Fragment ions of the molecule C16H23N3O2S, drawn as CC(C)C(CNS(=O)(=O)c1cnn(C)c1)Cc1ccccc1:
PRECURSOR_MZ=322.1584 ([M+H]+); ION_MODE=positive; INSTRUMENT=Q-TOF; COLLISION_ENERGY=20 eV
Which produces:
105.070 100 C8H9+
91.055 77 C7H7+
162.034 51
145.007 39 C4H5N2O2S+
322.159 28 C16H24N3O2S+
119.086 17 C9H11+
161.133 4 C12H17+
Ion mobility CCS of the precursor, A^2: 170.5
